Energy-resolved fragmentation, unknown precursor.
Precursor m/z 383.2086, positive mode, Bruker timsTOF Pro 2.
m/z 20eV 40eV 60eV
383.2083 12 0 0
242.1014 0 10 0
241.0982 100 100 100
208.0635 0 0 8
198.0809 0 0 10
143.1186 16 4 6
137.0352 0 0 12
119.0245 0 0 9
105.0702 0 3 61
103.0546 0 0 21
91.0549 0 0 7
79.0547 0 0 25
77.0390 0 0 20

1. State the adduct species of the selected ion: [M+H]+
2. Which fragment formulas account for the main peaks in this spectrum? 241.0982 C14H13N2O2+; 198.0809 C12H10N2O+; 143.1186 C7H15N2O+; 137.0352 C6H5N2O2+; 105.0702 C8H9+; 103.0546 C8H7+; 79.0547 C6H7+; 77.0390 C6H5+
3. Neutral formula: C21H26N4O3
4. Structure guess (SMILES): Cc1ccc(Oc2ccc(NC(=O)N3CCN4CCOCC4C3)cn2)cc1C
